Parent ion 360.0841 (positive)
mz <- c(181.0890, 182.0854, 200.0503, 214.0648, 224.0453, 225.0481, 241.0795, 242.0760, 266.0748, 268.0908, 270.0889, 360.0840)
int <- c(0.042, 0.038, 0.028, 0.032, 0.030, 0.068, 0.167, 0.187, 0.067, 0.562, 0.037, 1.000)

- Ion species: [M+H]+
- Predicted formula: C17H17N3O2S2
- Exercise: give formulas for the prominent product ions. 268.0908 C15H14N3S+; 266.0748 C15H12N3S+; 242.0760 C13H12N3S+; 225.0481 C13H9N2S+
- Proposed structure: Cc1ccc(-c2csc3ncnc(NC4CCS(=O)(=O)C4)c23)cc1
- Which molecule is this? 3-{[5-(4-methylphenyl)thieno[2,3-d]pyrimidin-4-yl]amino}-1lambda6-thiolane-1,1-dione
- Instrument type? Bruker timsTOF Pro 2
- Which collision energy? stepped 20/40/60 eV
- Collision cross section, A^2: 179.4
